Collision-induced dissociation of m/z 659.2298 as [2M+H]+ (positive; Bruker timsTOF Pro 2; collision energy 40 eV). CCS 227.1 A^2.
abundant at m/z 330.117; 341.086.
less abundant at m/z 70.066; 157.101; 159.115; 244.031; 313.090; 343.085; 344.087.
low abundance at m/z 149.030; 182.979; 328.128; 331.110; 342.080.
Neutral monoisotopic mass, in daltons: 329.1100. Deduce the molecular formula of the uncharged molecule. C13H14F3N5O2. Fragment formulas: 330.117 C13H15F3N5O2+; 70.066 C4H8N+. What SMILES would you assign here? NC1CCN(C(=O)c2cc(Cn3ccc(C(F)(F)F)n3)on2)C1.
